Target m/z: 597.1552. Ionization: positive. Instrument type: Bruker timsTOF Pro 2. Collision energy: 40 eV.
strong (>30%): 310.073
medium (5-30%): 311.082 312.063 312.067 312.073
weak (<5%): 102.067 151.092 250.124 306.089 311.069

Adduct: [2M+Na]+
Neutral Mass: 287.0825
Formula: C15H14ClN3O
Name: 1-(5-chloropyrimidine-4-carbonyl)-2,3,4,5-tetrahydro-1H-1-benzazepine
Smiles: O=C(c1ncncc1Cl)N1CCCCc2ccccc21
